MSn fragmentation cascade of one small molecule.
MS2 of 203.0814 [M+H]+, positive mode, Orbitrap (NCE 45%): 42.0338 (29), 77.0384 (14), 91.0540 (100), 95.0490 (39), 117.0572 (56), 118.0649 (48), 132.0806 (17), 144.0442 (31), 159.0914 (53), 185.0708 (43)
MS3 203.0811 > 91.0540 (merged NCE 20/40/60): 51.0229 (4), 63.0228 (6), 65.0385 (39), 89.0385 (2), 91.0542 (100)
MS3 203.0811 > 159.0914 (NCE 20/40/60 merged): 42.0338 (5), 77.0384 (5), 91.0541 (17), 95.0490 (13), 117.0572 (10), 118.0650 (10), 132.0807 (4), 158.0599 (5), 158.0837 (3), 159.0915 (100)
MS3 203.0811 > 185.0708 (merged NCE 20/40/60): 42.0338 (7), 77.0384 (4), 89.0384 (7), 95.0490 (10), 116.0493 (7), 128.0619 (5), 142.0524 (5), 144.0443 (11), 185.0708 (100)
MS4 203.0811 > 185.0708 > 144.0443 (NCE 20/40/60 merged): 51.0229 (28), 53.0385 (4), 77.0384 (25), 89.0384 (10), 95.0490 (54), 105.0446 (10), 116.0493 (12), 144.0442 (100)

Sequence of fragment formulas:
C11H11N2O2+ -(CO2)-> C10H11N2+
C11H11N2O2+ -(H2O)-> C11H9N2O+ -(C2H3N)-> C9H6NO+
1. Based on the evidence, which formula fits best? C11H10N2O2
2. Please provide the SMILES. Cc1nn(-c2ccccc2)cc1C(=O)O
